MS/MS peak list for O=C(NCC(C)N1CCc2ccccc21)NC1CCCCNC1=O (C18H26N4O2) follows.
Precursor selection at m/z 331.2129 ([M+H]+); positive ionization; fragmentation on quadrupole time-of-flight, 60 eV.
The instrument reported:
84.082  76 = C5H10N+; 91.055  10 = C7H7+; 100.078  3 = C5H10NO+; 103.055  5 = C8H7+; 111.091  5 = C6H11N2+
118.066  85 = C8H8N+; 119.073  100 = C8H9N+; 120.081  49 = C8H10N+; 127.087  3 = C6H11N2O+; 129.103  3 = C6H13N2O+
130.066  15 = C9H8N+; 131.074  3 = C9H9N+; 136.077  3 = C8H10NO+; 144.081  9 = C10H10N+; 145.089  12 = C10H11N+
155.081  5 = C7H11N2O2+; 158.097  4 = C11H12N+; 160.112  16 = C11H14N+; 185.107  3 = C12H13N2+
CCS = 179.8
